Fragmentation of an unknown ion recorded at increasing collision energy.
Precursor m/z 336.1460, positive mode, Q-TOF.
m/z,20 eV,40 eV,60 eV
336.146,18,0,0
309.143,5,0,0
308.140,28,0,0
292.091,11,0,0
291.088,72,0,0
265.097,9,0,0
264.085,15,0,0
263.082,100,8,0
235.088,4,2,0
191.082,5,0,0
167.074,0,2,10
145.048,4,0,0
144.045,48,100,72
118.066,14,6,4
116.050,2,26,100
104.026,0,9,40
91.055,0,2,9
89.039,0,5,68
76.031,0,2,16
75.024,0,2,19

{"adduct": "[M+H]+", "fragments": "291.088 C16H11N4O2+, 144.045 C9H6NO+, 118.066 C8H8N+, 116.050 C8H6N+, 89.039 C7H5+, 76.031 C6H4+, 75.024 C6H3+", "formula": "C18H17N5O2", "smiles": "CCNC(=O)c1cccc(NC(=O)c2ccc(-n3ccnn3)cc2)c1"}
